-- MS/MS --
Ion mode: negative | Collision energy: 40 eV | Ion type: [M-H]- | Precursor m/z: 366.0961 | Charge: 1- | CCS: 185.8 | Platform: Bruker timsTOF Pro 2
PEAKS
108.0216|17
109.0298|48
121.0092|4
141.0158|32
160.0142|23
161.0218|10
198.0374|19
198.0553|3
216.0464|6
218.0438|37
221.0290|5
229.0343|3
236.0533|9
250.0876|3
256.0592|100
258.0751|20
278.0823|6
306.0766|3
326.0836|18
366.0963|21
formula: C18H16F3NO4
smiles: CN(CC1COc2ccccc2O1)C(=O)c1cc(O)ccc1C(F)(F)F
